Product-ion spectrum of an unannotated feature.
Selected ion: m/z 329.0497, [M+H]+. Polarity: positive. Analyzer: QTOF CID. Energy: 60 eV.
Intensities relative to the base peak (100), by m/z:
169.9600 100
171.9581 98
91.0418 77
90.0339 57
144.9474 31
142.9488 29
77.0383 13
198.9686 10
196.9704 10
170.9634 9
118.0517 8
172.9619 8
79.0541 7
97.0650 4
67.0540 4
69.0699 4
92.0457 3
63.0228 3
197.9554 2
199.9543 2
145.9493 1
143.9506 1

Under [M+H]+, neutral M equals 329.0497 - 1.0073 = 328.0424 Da.
Elemental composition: C13H17BrN2O3, +0.5 ppm, RDBE 6.
What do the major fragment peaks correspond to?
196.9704 C7H6BrN2+, loss of C6H12O3
169.9600 C6H5BrN+, loss of C7H13NO3
97.0650 C6H9O+, loss of C7H9BrN2O2
91.0418 C6H5N+, loss of C7H13BrNO3
90.0339 C6H4N+, loss of C7H14BrNO3
79.0541 C6H7+, loss of C7H11BrN2O3
77.0383 C6H5+, loss of C7H13BrN2O3
69.0699 C5H9+, loss of C8H9BrN2O3
67.0540 C5H7+, loss of C8H11BrN2O3
We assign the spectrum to 3-bromo-N-[3-(2-hydroxyethyl)oxolan-3-yl]-6-methylpyridine-2-carboxamide, formula C13H17BrN2O3, SMILES C(CO)C1(NC(=O)c2nc(C)ccc2Br)CCOC1.
